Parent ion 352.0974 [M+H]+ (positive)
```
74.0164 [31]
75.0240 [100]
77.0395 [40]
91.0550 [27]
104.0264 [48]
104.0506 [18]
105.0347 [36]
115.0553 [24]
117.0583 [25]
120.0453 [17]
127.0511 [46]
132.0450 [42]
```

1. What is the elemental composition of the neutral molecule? C15H17N3O5S
2. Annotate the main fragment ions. 132.0450 C8H6NO+; 127.0511 C5H7N2O2+; 105.0347 C7H5O+; 77.0395 C6H5+; 75.0240 C6H3+
3. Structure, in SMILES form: CN1C(=O)CC(NS(=O)(=O)c2cccc(C(=O)NC3CC3)c2)C1=O
4. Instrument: Bruker timsTOF Pro 2
5. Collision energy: 60 eV
